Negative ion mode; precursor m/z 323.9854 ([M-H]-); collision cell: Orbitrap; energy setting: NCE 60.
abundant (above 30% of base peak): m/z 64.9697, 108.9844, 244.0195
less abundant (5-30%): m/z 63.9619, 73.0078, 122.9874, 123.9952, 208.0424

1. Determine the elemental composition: C11H13Cl2NO4S
2. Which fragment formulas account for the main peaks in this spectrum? 244.0195 C10H11ClNO2S-; 208.0424 C10H10NO2S-; 108.9844 C6H2Cl-; 64.9697 HO2S-; 63.9619 O2S-
3. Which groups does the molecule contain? carboxylic acid, sulfonamide, benzene ring, aryl chloride
4. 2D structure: CC(C)CNS(=O)(=O)c1cc(C(=O)O)c(Cl)cc1Cl
